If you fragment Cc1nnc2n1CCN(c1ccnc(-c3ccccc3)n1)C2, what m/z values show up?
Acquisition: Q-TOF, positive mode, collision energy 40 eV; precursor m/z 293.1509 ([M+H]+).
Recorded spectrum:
high (above 30% of base peak): m/z 155.061, 196.088, 198.103
mid (5-30%): m/z 70.065, 95.060, 96.056, 104.050, 171.092, 184.089, 210.102, 239.130, 293.151
low (below 5%): m/z 135.092, 145.077, 157.075, 162.104, 170.084, 172.090
